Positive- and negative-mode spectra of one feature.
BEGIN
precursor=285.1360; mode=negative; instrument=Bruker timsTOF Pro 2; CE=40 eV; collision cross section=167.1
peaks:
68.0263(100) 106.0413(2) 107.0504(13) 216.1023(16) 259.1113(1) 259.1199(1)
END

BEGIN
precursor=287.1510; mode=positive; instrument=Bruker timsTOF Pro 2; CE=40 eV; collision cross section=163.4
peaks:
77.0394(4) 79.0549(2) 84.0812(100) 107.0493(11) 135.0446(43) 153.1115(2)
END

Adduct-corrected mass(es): 286.1433 from 285.1360 as [M-H]-, 286.1437 from 287.1510 as [M+H]+.
FORMULA: C15H18N4O2
FRAGMENTS: from the [M-H]- precursor, 216.1023 C13H14NO2-; 107.0504 C7H7O-; 68.0263 C2H2N3-
SMILES: Cc1ccc(O)c(C(=O)N2CCCC(n3ccnn3)C2)c1
